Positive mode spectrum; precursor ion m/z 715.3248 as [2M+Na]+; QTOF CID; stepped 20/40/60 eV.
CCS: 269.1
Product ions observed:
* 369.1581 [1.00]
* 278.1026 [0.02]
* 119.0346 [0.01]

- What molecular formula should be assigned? C22H22N2O2
- Formula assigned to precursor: C44H44N4NaO4+
- Peak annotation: 369.1581 C22H22N2NaO2+
- Annotation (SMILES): C#CCNC(=O)CC(=O)N1CCc2ccccc2C1Cc1ccccc1
